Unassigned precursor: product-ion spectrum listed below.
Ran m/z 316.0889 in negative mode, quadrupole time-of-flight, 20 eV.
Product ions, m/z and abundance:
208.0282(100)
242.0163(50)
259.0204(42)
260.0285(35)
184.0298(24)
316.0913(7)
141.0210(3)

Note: [M-H]- assumed; M = 316.0889 + 1.0073 = 317.0962 Da.
formula_candidates=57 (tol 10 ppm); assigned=C13H20ClN3O2S; error=-0.9 ppm; rdbe=5
Explaining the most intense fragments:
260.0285 C9H11ClN3O2S-, loss of butene (C4H8)
259.0204 C9H10ClN3O2S-, loss of C4H9
242.0163 C9H9ClN3OS-, loss of C4H10O
184.0298 C7H7ClN3O-, loss of C6H12OS
The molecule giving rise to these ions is CC(C)(C)S(=O)CCNC(=O)c1[nH]nc(C2CC2)c1Cl (C13H20ClN3O2S).
